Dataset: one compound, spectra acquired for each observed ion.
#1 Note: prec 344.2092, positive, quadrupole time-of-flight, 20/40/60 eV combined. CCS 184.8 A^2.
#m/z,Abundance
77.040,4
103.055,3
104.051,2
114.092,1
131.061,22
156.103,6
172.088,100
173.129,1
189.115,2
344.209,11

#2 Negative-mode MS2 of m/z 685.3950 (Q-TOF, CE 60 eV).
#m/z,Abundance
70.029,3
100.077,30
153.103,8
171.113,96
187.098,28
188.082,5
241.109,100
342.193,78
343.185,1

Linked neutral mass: 343.2019 from 344.2092 as [M+H]+; 343.2011 from 685.3950 as [2M-H]-
1. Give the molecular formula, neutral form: C18H25N5O2
2. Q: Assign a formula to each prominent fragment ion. from the [M+H]+ precursor, 172.088 C10H10N3+; 156.103 C8H14NO2+; 77.040 C6H5+
3. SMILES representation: Cc1nc(C(NC(=O)CCNC(=O)C(C)(C)C)c2ccccc2)n[nH]1
